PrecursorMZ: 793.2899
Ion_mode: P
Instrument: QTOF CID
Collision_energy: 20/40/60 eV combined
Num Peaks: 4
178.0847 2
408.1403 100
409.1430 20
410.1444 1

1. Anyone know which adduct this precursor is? [2M+Na]+
2. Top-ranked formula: C19H22F3NO4
3. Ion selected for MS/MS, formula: C38H44F6N2NaO8+
4. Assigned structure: O=C(O)CCN(C(=O)C1CC1c1cccc(C(F)(F)F)c1)C1CCOCC1
